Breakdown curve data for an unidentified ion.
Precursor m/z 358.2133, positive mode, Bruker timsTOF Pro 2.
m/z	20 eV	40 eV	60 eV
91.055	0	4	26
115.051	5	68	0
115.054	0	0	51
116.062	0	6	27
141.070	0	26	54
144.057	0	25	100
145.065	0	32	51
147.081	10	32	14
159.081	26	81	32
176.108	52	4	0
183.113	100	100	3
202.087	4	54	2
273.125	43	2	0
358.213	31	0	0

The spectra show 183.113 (C9H15N2O2+) as the strongest signal at low energy, with 144.057 (C8H6N3+) taking its place at high energy.
Adduct: [M+H]+
Fragments: 273.125 C15H17N2O3+, 202.087 C12H12NO2+, 183.113 C9H15N2O2+, 176.108 C11H14NO+, 159.081 C11H11O+, 147.081 C10H11O+, 145.065 C10H9O+, 144.057 C8H6N3+
Formula: C20H27N3O3
Smiles: O=C(CCNC(=O)N1CC=C(c2ccc(O)cc2)CC1)NC1CCCC1
